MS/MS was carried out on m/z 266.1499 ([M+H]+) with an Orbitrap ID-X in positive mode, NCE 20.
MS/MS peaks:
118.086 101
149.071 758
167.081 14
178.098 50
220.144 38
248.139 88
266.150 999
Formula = C13H19N3O3
Smiles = CC(C)c1ncncc1C(=O)NCC(C)(C)C(=O)O
Name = 2,2-dimethyl-3-{[4-(propan-2-yl)pyrimidin-5-yl]formamido}propanoic acid
